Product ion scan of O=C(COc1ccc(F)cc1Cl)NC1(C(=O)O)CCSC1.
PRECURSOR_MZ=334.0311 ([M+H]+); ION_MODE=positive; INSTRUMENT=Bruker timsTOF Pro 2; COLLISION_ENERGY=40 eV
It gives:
strong (above 30% of base peak):
159.001 [C7H5ClFO+]	114.038 [C5H8NS+]	102.038 [C4H8NS+]	131.006 [C6H5ClF+]
medium (5-30%):
85.011 [C4H5S+]	95.030 [C6H4F+]	128.991 [C6H3ClF+]
